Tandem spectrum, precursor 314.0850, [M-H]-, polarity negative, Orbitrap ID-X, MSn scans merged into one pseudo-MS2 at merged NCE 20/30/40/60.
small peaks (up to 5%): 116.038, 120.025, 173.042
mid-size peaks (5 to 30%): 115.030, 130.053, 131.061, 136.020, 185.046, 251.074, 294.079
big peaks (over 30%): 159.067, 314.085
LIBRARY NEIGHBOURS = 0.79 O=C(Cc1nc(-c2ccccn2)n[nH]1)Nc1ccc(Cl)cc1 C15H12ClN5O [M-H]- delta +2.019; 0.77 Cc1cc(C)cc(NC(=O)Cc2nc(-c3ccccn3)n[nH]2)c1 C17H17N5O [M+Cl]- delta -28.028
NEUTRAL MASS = 315.0932
FORMULA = C15H11F2N5O
FRAGMENTS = 294.079 C15H9FN5O-, 185.046 C9H5N4O-, 159.067 C8H7N4-, 136.020 C7H3FNO-
NEUTRAL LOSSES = FH (hydrogen fluoride) to 294.079
SMILES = c1cccc(-c2n[nH]c(CC(=O)Nc3cc(F)ccc3F)n2)n1
NAME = N-(2,5-DIFLUOROPHENYL)-2-[3-(PYRIDIN-2-YL)-1H-1,2,4-TRIAZOL-5-YL]ACETAMIDE
